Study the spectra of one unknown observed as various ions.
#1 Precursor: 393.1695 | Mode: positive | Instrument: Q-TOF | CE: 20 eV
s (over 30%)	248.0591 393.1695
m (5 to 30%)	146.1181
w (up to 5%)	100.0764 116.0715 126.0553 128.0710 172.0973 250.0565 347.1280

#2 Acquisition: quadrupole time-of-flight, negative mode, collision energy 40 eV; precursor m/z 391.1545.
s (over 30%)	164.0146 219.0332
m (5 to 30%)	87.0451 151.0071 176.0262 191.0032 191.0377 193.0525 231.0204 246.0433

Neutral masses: 392.1622 from 393.1695 as [M+H]+, 392.1618 from 391.1545 as [M-H]-.
FORMULA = C19H25ClN4O3
FRAGMENTS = from the [M-H]- precursor, 246.0433 C12H9ClN3O-, 219.0332 C11H8ClN2O-, 191.0377 C10H8ClN2-, 87.0451 C4H7O2-
SMILES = CCOCC1CN(C(=O)Nc2cnn(-c3ccc(Cl)cc3)c2CC)CCO1
